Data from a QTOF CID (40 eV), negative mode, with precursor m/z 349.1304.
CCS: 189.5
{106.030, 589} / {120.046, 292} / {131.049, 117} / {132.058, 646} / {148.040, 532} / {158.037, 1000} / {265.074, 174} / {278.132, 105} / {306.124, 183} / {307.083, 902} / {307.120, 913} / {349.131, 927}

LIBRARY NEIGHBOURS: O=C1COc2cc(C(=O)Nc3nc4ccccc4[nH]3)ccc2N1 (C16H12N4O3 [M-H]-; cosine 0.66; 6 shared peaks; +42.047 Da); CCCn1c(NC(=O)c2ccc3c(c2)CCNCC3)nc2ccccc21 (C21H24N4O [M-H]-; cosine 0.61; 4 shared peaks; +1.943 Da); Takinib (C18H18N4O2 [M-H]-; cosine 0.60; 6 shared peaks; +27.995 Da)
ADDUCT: [M-H]-
FORMULA: C19H18N4O3
FRAGMENTS: 307.120 C17H15N4O2-; 307.083 C16H11N4O3-; 158.037 C8H4N3O-
NEUTRAL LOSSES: C3H6 (propene) to 307.083
SMILES: CCCn1c(NC(=O)c2ccc3c(c2)OCC(=O)N3)nc2ccccc21
